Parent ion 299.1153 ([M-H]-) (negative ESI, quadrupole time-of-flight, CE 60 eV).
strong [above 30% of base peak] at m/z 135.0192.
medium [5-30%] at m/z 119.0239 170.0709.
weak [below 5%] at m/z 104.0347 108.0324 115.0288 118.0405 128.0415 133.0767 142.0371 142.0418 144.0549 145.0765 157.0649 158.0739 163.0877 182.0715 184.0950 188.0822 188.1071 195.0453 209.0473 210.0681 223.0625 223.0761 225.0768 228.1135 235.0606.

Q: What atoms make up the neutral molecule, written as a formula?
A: C15H16N4O3
Q: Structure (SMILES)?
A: O=C(Nc1ncccc1O)c1ccc(N2CCOCC2)nc1
